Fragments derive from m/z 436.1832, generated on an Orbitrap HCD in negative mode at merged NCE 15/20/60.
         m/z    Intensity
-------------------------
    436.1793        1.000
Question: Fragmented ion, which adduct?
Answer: [M+Cl]-
Question: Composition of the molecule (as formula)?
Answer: C22H31N3O2S
